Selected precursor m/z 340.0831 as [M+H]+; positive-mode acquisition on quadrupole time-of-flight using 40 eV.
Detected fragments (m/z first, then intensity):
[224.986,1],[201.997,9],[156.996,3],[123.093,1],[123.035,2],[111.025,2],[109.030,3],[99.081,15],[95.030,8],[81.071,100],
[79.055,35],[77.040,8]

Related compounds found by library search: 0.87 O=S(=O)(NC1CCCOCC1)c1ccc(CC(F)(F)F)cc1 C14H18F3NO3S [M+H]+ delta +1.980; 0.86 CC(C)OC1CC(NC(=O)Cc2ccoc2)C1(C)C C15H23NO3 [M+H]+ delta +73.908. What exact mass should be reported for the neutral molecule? 339.0752. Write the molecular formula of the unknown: C13H16F3NO4S. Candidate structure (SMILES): O=S(=O)(NC1CCCOCC1)c1ccccc1OC(F)(F)F.
